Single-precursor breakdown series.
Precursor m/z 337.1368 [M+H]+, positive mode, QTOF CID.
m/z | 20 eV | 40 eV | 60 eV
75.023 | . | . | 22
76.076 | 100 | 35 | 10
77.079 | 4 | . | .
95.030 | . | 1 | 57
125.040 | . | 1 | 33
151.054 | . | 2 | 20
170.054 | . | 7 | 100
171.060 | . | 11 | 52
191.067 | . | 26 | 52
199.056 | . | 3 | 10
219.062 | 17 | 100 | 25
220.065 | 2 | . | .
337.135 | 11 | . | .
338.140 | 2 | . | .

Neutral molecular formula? C17H18F2N2O3. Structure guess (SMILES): CC(CO)NC(=O)NCc1ccc(Oc2ccccc2F)c(F)c1.
